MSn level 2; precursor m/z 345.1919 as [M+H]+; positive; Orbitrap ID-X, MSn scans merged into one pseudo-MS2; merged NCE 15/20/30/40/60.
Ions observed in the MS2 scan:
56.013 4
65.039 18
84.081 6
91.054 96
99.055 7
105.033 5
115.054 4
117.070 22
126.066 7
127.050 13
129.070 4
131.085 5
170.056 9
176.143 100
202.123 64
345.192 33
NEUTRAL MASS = 344.1848
FORMULA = C18H24N4O3
PRECURSOR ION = C18H25N4O3+
GROUPS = imide, urea, benzene ring, piperidine
SMILES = O=C(NCCN1C(=O)CNC1=O)N1CCC(Cc2ccccc2)CC1
NAME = 4-benzyl-N-[2-(2,5-dioxoimidazolidin-1-yl)ethyl]piperidine-1-carboxamide
